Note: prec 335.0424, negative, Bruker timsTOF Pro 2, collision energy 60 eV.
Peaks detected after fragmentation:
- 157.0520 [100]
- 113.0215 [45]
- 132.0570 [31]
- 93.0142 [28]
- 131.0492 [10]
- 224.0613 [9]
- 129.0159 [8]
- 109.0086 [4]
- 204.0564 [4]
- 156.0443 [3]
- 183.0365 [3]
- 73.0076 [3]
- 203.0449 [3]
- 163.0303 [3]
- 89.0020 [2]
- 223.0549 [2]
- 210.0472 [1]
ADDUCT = [M-H]-
FORMULA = C14H10F2N4O2S
SMILES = O=S(=O)(Nc1cnccc1-n1cccn1)c1cccc(F)c1F
NAME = 2,3-difluoro-N-[4-(1H-pyrazol-1-yl)pyridin-3-yl]benzene-1-sulfonamide
